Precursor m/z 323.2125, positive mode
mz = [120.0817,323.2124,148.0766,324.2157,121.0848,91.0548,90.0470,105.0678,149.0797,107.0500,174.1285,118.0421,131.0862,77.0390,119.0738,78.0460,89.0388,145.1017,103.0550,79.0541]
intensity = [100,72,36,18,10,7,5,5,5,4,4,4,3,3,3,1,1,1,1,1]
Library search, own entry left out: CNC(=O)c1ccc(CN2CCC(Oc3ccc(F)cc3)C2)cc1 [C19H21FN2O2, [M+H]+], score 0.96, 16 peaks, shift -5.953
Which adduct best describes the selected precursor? [M+H]+
Calculate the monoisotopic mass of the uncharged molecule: 322.2045
From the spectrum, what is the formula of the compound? C21H26N2O
Precursor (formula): C21H27N2O+
Which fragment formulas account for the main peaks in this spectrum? 148.0766 C9H10NO+; 120.0817 C8H10N+; 91.0548 C7H7+
What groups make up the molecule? amide, tertiary amine, benzene ring
Structure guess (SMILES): CNC(=O)c1ccc(CN2CCCC(c3ccccc3)CC2)cc1
Record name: N-methyl-4-[(4-phenylazepan-1-yl)methyl]benzamide
MS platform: Bruker timsTOF Pro 2
Energy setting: stepped 20/40/60 eV
CCS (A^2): 179.4
